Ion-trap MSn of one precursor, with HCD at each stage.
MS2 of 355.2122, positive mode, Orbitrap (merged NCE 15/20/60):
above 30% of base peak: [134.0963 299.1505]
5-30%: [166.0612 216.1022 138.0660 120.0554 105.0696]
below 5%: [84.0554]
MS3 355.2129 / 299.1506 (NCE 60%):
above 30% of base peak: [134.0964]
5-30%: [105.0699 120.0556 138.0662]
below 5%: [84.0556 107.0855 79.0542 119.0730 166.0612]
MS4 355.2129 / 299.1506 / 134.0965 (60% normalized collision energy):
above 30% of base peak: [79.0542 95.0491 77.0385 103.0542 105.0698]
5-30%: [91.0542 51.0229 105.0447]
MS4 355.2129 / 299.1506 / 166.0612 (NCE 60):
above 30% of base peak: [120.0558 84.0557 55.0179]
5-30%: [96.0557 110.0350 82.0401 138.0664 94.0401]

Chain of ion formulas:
C20H27N4O2+, minus C4H8 gives C16H19N4O2+, minus C7H7N3O2 gives C9H12N+
C20H27N4O2+, minus C4H8 gives C16H19N4O2+, minus C9H11N gives C7H8N3O2+
adduct	[M+H]+
formula	C20H26N4O2
smiles	Cc1cccc(N2CC(C(=O)Nc3ccnn3C(C)(C)C)CC2=O)c1C
